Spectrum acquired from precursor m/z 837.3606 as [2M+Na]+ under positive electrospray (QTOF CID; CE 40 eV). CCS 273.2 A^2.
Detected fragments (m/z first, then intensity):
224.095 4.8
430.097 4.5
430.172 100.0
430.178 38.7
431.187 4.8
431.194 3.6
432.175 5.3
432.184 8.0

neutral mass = 407.1845
formula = C23H25N3O4
